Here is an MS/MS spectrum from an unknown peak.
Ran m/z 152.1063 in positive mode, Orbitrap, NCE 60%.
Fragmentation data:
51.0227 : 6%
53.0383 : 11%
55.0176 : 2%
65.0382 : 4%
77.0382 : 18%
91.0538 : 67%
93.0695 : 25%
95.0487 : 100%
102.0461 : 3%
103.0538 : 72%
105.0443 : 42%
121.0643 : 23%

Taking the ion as [M+H]+, the neutral mass is 152.1063 - 1.0073 = 151.0990 Da.
Unambiguously C9H13NO: the only formula within 5 ppm (-4.6 ppm, RDBE 4).
Consistent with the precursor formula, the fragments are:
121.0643 C8H9O+, loss of methylamine (CH5N)
103.0538 C8H7+, loss of CH7NO
95.0487 C6H7O+, loss of C3H7N
93.0695 C7H9+, loss of C2H5NO
91.0538 C7H7+, loss of C2H7NO; benzyl/tropylium
Substructure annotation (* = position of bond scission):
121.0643 *CCc1ccc(O)cc1
103.0538 *CCc1ccc(*)cc1
95.0487 *c1ccc(O)cc1
93.0695 *Cc1ccc(*)cc1
Biosynthetic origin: Alkaloids / Tyrosine alkaloids
Assigned: N-Methyltyramine / C9H13NO / CNCCc1ccc(O)cc1
